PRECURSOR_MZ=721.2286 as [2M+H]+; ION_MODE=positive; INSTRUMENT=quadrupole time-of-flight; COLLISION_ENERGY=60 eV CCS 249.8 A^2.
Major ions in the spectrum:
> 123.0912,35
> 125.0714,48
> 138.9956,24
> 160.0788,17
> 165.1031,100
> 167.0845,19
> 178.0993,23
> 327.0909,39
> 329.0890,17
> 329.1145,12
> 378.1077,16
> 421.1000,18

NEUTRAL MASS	360.1102
PRECURSOR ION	C32H35Cl2N12O4+
FRAGMENTS	165.1031 C9H13N2O+, 125.0714 C6H9N2O+, 123.0912 C7H11N2+
FORMULA	C16H17ClN6O2
RDBE	11
GROUPS	amide, lactam, benzene ring, pyrrolidine, aryl chloride
SMILES	O=C1CC2CCC(CN1)N2C(=O)Cn1nnc(-c2ccc(Cl)cc2)n1
NAME	9-{2-[5-(4-chlorophenyl)-2H-1,2,3,4-tetrazol-2-yl]acetyl}-3,9-diazabicyclo[4.2.1]nonan-4-one
